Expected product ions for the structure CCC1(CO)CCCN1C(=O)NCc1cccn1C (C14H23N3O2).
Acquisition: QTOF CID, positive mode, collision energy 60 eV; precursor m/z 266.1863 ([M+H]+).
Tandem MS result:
over 30%: 94.066
5 to 30%: 78.035, 82.066, 83.074, 84.081, 93.058, 112.113
up to 5%: 67.054, 70.066, 92.050, 95.086, 96.081, 97.089, 156.104
